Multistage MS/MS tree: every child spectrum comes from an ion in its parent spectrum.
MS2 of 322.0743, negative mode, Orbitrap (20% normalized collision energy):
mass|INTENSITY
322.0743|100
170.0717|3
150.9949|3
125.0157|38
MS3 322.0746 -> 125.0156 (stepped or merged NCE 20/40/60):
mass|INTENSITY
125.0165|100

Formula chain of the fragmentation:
C18H13ClN3O- -(C11H7N3O)-> C7H6Cl-
State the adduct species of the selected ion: [M-H]-. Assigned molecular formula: C18H14ClN3O. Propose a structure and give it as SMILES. O=C(Cc1ccc(Cl)cc1)Nc1cnc(-c2ccccc2)nc1.
